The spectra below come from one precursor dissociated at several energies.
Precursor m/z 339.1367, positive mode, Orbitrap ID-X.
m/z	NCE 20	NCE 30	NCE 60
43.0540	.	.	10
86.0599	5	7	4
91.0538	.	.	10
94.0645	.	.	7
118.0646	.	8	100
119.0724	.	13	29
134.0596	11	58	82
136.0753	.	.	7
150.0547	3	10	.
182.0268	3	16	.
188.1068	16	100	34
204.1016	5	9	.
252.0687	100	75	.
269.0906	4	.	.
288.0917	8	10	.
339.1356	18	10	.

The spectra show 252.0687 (C12H14NO3S+) as the strongest signal at low energy, with 118.0646 (C8H8N+) taking its place at high energy.
ADDUCT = [M+H]+
FRAGMENTS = 252.0687 C12H14NO3S+, 188.1068 C12H14NO+, 182.0268 C8H8NO2S+, 119.0724 C8H9N+, 118.0646 C8H8N+, 91.0538 C7H7+, 43.0540 C3H7+
FORMULA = C16H22N2O4S
SMILES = CC(C)C(=O)N1CCc2cc(S(=O)(=O)N3CCOCC3)ccc21
